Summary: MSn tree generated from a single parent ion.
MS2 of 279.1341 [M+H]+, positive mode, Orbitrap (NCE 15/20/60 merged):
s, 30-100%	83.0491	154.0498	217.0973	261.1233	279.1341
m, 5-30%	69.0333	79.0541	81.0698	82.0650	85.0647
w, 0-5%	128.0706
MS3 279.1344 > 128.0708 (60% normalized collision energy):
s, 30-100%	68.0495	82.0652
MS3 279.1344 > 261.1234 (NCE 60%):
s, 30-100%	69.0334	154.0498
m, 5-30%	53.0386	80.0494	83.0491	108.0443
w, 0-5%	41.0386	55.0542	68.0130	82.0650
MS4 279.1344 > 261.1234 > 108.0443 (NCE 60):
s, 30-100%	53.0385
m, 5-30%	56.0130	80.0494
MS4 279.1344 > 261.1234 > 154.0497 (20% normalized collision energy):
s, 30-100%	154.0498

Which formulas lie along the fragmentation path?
C14H19N2O4+ -(C8H9NO2)-> C6H10NO2+
C14H19N2O4+ -(H2O)-> C14H17N2O3+ -(C8H11NO2)-> C6H6NO+
C14H19N2O4+ -(H2O)-> C14H17N2O3+ -(C7H9N)-> C7H8NO3+
Q: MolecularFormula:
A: C14H18N2O4
Q: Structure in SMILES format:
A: O=C(O)CC1CCN(C(=O)c2cc(C3CC3)on2)CC1
